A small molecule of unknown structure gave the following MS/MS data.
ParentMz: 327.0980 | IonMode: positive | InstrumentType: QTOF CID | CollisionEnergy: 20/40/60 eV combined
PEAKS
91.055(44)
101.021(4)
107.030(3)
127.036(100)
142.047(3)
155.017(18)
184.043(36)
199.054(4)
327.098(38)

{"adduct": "[M+H]+", "formula": "C15H16F2N2O2S", "smiles": "CNS(=O)(=O)c1cccc(CNCc2c(F)cccc2F)c1"}
